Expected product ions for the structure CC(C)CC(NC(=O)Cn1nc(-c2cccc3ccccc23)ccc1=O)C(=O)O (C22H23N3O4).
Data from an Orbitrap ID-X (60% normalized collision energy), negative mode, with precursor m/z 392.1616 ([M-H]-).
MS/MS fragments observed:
130.0862:999 41.9979:493 207.0673:338 82.0654:233 139.0865:167 84.0810:135 221.0703:130 82.0164:107 192.0803:73 113.0598:71 41.0027:70 208.0751:58
